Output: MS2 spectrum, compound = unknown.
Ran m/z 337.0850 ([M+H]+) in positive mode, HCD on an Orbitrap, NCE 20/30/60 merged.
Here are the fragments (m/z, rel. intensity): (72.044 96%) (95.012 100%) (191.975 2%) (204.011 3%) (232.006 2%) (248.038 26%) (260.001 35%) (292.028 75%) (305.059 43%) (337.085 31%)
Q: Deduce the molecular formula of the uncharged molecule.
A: C15H16N2O5S
Q: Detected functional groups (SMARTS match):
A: ester; amide; methoxy; furan; thiophene
Q: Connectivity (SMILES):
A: COC(=O)c1c(NC(=O)c2ccco2)sc(C(=O)N(C)C)c1C
Q: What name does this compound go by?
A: methyl 5-[(dimethylamino)carbonyl]-2-(2-furoylamino)-4-methyl-3-thiophenecarboxylate
